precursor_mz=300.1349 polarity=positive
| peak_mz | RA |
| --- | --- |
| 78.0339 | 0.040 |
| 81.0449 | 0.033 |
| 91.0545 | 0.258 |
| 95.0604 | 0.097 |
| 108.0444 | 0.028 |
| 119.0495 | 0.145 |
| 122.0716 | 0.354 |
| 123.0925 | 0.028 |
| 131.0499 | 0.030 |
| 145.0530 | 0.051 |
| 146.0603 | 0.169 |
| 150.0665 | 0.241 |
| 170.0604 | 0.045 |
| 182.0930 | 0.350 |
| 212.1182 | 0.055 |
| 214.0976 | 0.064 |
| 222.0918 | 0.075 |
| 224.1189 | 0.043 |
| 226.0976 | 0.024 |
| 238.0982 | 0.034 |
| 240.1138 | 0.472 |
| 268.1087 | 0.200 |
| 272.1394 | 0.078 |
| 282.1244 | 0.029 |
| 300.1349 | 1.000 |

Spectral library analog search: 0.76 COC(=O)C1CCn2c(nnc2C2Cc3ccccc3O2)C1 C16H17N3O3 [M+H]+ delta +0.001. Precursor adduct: [M+H]+. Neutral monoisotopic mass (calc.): 299.1270. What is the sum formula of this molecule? C16H17N3O3. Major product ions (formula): 272.1394 C15H18N3O2+, 268.1087 C15H14N3O2+, 240.1138 C14H14N3O+, 182.0930 C8H12N3O2+, 150.0665 C7H8N3O+, 122.0716 C6H8N3+, 119.0495 C8H7O+, 91.0545 C7H7+. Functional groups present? ester, methoxy, benzene ring. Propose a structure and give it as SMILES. COC(=O)C1CCc2nnc(C3Cc4ccccc4O3)n2C1. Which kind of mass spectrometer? Bruker timsTOF Pro 2. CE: 40 eV. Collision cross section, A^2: 168.5.
